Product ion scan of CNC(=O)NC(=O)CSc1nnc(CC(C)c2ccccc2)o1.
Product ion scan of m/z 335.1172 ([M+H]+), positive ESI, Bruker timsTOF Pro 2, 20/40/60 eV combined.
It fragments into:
strong (>30%): 105.070 [C8H9+] 115.051 [C4H7N2O2+] 304.076 [C14H14N3O3S+]
medium (5-30%): 77.039 [C6H5+] 79.054 [C6H7+] 103.055 [C8H7+] 116.051 117.070 [C9H9+] 144.081 261.070 [C13H13N2O2S+] 278.096 [C13H16N3O2S+] 306.073
weak (<5%): 89.039 [C7H5+] 91.055 [C7H7+] 130.066 132.023 [C3H6N3OS+] 143.073 173.107 187.087 [C11H11N2O+]
CCS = 176.4
